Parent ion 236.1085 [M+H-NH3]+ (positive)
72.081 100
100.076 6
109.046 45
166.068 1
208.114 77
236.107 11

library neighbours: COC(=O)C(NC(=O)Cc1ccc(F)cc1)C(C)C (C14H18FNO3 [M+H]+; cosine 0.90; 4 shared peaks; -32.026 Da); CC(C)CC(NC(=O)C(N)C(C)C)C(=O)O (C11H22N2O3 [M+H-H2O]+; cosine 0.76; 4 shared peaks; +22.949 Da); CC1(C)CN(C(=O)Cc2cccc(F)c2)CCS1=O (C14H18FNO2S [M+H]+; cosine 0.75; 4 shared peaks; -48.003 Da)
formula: C13H17FN2O2
fragments: 208.114 C12H15FNO+, 109.046 C7H6F+, 100.076 C5H10NO+, 72.081 C4H10N+
smiles: CC(C)(CNC(=O)Cc1cccc(F)c1)C(N)=O
instrument: Bruker timsTOF Pro 2
collision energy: 20 eV
ccs: 151.7
